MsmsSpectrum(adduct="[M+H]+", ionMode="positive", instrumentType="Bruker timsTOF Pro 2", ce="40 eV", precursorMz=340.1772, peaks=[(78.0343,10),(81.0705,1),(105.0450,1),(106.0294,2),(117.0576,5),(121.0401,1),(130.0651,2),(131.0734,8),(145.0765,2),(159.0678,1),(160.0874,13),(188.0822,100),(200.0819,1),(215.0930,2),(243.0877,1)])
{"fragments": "188.0822 C10H10N3O+; 160.0874 C9H10N3+; 78.0343 C5H4N+", "formula": "C18H21N5O2", "rdbe": "11", "groups": "urea, pyridine", "smiles": "CC1(c2nnc(-c3ccccn3)o2)CN(C(=O)NC2CC=CCC2)C1"}
